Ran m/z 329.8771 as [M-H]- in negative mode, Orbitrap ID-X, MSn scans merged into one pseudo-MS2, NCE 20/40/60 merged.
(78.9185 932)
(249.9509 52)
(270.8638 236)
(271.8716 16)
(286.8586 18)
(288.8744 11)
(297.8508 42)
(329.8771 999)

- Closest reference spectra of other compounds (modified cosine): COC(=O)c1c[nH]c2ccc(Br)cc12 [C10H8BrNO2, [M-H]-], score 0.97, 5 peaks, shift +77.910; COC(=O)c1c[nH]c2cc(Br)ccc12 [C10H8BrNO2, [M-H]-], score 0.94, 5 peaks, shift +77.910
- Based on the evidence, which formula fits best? C10H7Br2NO2
- Which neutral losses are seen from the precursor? CH4O (methanol) to 297.8508, BrH (hydrogen bromide) to 249.9509
- Which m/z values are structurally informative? 78.9185 = bromide
- What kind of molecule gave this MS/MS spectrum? Indoles and derivatives
- Does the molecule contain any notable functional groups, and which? ester; methoxy; benzene ring; indole; aryl bromide
- Translate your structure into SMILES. c1c(Br)c(Br)cc2[nH]cc(C(=O)OC)c12
